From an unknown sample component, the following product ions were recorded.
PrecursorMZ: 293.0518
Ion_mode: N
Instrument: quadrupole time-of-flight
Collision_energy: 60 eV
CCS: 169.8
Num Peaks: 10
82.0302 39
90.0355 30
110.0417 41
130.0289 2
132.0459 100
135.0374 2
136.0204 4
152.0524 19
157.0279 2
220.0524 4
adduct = [M-H]-
formula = C12H11FN4O2S
smiles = CC(=O)Nc1ccc(F)c(C(=O)Nc2nnc(C)s2)c1
